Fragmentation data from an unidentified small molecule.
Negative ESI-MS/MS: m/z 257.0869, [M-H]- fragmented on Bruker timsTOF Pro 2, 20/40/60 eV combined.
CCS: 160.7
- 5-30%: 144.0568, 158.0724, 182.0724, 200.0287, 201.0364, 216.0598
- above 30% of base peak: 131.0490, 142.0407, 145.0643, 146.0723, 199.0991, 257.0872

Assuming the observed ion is [M-H]-, M is 257.0869 + 1.0073 = 258.0942 Da.
24 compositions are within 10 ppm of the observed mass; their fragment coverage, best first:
C13H14N4S +1.0 ppm, 100%
C10H15FN4OS -3.4 ppm, 82%
C13H11FN4O +9.6 ppm, 63%
C10H12F2N4O2 +5.2 ppm, 62%
C5H10F4N8 -8.8 ppm, 59%
In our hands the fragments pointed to C13H14N4S: +1.0 ppm, RDBE 9.
Fragment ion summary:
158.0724 C9H8N3-, loss of C4H5NS
146.0723 C8H8N3-, loss of C5H5NS
145.0643 C8H7N3-, loss of C5H6NS
144.0568 C8H6N3-, loss of C5H7NS
142.0407 C8H4N3-, loss of C5H9NS
131.0490 C7H5N3-, loss of C6H8NS
Explained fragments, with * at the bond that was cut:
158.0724 *CN(C)c1nc2ccccc2[nH]1
146.0723 *N(C)c1nc2ccccc2[nH]1
145.0643 *N(C)c1nc2ccccc2[nH]1
144.0568 *N(C)c1nc2ccccc2[nH]1
Formula C13H14N4S - structure Cc1ncc(CN(C)c2nc3ccccc3[nH]2)s1.
